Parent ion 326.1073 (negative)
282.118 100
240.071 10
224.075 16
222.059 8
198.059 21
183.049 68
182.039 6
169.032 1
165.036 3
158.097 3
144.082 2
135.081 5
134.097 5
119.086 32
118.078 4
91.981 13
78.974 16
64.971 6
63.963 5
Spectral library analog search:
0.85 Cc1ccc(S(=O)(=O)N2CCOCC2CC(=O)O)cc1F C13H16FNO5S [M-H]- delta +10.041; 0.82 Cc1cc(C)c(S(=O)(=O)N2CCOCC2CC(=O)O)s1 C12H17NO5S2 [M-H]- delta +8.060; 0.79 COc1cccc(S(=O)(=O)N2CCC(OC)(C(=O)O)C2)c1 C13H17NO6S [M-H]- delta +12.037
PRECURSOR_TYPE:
[M-H]-
Formulas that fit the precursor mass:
C11H17F4N5S (+1.5 ppm), C15H21NO5S (+1.6 ppm), C13H23F2NO2S2 (+2.3 ppm), C16H14FN5O2 (+4.4 ppm); 48 CHNOPSFCl formulas within 10 ppm
Best-fit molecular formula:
C15H21NO5S
Note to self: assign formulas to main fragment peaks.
282.118 C14H20NO3S-, 198.059 C9H12NO2S-, 183.049 C9H11O2S-, 119.086 C9H11-, 78.974 HNO2S-
Top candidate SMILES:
Cc1cc(C)c(S(=O)(=O)N2CCOCC2CC(=O)O)c(C)c1
MS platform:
Bruker timsTOF Pro 2
Which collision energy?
40 eV
CCS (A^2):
173.8
